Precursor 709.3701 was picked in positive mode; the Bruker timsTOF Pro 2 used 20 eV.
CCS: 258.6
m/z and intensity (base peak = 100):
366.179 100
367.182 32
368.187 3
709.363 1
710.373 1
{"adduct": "[2M+Na]+", "formula": "C19H25N3O3", "fragments": "366.179 C19H25N3NaO3+", "rdbe": "9"}
